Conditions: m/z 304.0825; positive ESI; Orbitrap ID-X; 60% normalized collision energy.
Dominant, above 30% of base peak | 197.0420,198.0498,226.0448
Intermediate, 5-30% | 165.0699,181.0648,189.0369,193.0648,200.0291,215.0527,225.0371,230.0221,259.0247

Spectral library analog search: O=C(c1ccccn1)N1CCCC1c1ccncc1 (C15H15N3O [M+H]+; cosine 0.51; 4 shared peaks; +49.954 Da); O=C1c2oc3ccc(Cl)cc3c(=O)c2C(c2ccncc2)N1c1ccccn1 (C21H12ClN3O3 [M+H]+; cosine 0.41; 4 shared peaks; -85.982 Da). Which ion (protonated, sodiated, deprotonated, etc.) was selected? [M+H]+. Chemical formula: C16H17NOS2. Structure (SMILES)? c1ccc2c(c1)C(=O)c1c(C)sc(CN(C)C)c1SC2.
